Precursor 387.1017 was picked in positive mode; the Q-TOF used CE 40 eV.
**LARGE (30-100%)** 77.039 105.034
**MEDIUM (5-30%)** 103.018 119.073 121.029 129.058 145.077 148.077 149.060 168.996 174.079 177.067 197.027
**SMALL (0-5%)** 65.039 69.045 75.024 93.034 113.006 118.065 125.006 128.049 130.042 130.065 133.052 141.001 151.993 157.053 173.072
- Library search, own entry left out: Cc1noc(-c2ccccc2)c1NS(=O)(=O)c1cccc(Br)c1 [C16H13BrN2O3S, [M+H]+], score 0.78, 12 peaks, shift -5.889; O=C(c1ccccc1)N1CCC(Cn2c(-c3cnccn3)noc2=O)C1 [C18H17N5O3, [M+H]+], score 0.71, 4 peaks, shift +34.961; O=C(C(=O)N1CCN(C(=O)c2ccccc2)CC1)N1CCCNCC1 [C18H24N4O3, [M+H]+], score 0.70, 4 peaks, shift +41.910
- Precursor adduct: [M+H]+
- Assigned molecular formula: C19H18N2O5S
- Any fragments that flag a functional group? 105.034 = benzoyl; 77.039 = phenyl
- What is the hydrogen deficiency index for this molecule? 12
- Functional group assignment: ester; sulfonamide; benzene ring
- Canonical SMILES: N(c1c(C)noc1-c1ccccc1)S(=O)(=O)c1ccc(C(=O)OCC)cc1
- Can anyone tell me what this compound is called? ethyl 4-[(3-methyl-5-phenyl-1,2-oxazol-4-yl)sulfamoyl]benzoate
